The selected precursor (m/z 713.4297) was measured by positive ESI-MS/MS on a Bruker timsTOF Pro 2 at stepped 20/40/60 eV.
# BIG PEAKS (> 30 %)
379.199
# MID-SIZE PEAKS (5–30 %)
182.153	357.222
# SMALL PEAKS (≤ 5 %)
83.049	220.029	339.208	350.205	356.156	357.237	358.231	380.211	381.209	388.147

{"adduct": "[2M+H]+", "formula": "C21H28N2O3", "smiles": "C1(NC(=O)N2CC3(CCC3)C2C2CCOCC2)COc2ccccc2C1", "name": "N-(3,4-dihydro-2H-1-benzopyran-3-yl)-1-(oxan-4-yl)-2-azaspiro[3.3]heptane-2-carboxamide"}
